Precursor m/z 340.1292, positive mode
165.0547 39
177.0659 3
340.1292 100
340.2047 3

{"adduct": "[M+H]+", "neutral_mass": "339.1219", "formula": "C18H17N3O4", "precursor_ion": "C18H18N3O4+", "fragments": "165.0547 C9H9O3+", "rdbe": "12", "smiles": "COc1cccc(C(=O)Nc2ccc(-c3nnc(C)o3)cc2)c1OC", "instrument": "Orbitrap ID-X", "collision_energy": "NCE 20%"}
